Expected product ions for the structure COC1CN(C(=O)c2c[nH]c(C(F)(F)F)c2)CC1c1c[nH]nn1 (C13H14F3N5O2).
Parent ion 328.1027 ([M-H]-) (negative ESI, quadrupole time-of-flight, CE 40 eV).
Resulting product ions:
[107.049,2]
[108.057,8] <C5H6N3->
[114.016,3] <C5H2F2N->
[133.015,3]
[133.052,6] <C6H5N4->
[134.022,6] <C5H3F3N->
[135.068,17] <C6H7N4->
[167.094,100] <C7H11N4O->
[276.070,4] <C12H8F2N5O->
[308.097,3] <C13H12F2N5O2->
